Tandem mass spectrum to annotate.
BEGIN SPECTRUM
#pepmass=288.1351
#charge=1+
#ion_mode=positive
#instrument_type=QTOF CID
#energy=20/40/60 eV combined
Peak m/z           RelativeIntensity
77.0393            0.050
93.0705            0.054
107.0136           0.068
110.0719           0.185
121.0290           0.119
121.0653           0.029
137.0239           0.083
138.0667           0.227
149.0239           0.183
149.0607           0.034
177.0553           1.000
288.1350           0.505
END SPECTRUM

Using [M+H]+, the arithmetic 288.1351 - 1.0073 gives 287.1278 Da for M.
The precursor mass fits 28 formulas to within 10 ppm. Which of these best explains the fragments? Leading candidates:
C8H17N9OS +0.5 ppm, 100%
C12H18FN3O4 -1.1 ppm, 100%
C15H17N3O3 +2.9 ppm, 100%
Parsimony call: C15H17N3O3 (+2.9 ppm, RDBE 9) beats C8H17N9OS, which covers the fragments equally but needs more heteroatom kinds.
Fragment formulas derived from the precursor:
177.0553 C10H9O3+, loss of C5H9N3
149.0239 C8H5O3+, loss of C7H13N3
138.0667 C6H8N3O+, loss of C9H10O2
137.0239 C7H5O3+, loss of C8H13N3
121.0290 C7H5O2+, loss of C8H13N3O
110.0719 C5H8N3+, loss of C10H10O3
107.0136 C6H3O2+, loss of C9H15N3O
93.0705 C7H9+, loss of C8H9N3O3
77.0393 C6H5+, loss of C9H13N3O3; phenyl
Interpreted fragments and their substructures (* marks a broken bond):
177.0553 *C(=O)c1ccc2c(c1)OCCCO2
138.0667 *C(=O)N(C)c1cnn(C)c1
110.0719 *N(C)c1cnn(C)c1
Best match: N-methyl-N-(1-methyl-1H-pyrazol-4-yl)-3,4-dihydro-2H-1,5-benzodioxepine-7-carboxamide (C15H17N3O3), SMILES C1COc2ccc(C(=O)N(C)c3cnn(C)c3)cc2OC1
